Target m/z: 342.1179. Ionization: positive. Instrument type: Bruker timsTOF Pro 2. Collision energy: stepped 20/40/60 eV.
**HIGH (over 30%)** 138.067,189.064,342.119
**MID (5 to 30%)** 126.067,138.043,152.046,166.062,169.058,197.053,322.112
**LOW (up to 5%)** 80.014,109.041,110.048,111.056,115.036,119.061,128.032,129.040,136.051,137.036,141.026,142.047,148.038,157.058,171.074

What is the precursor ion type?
[M+H]+
Which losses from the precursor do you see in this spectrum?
FH (hydrogen fluoride) to 322.112
Identify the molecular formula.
C14H14F3N5O2
In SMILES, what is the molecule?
Cn1nc(NC(=O)Cn2nc(C(F)(F)F)c3c2CCC3)ccc1=O
